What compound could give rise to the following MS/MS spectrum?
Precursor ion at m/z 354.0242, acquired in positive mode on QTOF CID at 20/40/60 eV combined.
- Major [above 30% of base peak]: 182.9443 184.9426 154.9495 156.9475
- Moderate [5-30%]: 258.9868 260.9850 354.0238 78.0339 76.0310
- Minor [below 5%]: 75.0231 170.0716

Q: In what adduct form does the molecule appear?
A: [M+H]+
Q: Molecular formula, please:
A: C17H12BrN3O
Q: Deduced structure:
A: O=C(c1cccc(Br)c1)N(c1ccccn1)c1ccccn1
